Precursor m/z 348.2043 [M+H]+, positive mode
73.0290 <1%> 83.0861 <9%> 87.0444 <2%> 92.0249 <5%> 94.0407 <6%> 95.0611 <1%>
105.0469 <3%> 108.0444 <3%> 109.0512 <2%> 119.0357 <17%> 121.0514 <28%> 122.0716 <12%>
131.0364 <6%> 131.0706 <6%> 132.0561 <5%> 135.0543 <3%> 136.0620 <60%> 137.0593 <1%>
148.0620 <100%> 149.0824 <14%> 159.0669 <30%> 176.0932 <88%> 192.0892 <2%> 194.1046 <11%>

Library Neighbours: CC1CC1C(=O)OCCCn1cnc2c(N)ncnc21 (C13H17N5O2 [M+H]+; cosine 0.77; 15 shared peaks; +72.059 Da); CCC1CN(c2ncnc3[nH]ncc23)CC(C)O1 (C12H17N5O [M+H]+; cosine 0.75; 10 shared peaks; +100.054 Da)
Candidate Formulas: C9H27ClFN9O2 (+2.9 ppm), C17H25N5O3 (+3.7 ppm), C14H29N5O3S (-6.0 ppm); 24 CHNOPSFCl formulas within 10 ppm
Formula: C17H25N5O3
Name: 3-(6-amino-9H-purin-9-yl)propyl 2-(cyclohexyloxy)propanoate
Smiles: CC(OC1CCCCC1)C(=O)OCCCn1cnc2c(N)ncnc21
Instrument: Bruker timsTOF Pro 2
Collision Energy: 60 eV
Ccs: 182.9
